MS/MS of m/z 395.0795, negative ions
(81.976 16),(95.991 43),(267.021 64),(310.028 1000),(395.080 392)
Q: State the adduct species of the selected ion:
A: [M-H]-
Q: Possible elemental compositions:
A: C17H15F3N4O2S (0.0 ppm), C12H13FN10O3S (-2.3 ppm), C12H19F3O11 (-3.0 ppm), C13H15F3N4O7 (-6.3 ppm), C14H19F3N4O2S2 (-8.5 ppm); 213 CHNOPSFCl formulas within 10 ppm
Q: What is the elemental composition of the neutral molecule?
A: C17H15F3N4O2S
Q: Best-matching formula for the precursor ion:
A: C17H14F3N4O2S-
Q: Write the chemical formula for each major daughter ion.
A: 310.028 C13H7F3N3OS-
Q: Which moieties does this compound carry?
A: amide, benzene ring, pyrimidine, trifluoromethyl
Q: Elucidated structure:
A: CCCNC(=O)Cc1nc2c(-c3cccc(C(F)(F)F)c3)nsc2c(=O)[nH]1
Q: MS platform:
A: Bruker timsTOF Pro 2
Q: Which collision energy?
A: stepped 20/40/60 eV
Q: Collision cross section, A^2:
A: 191.1
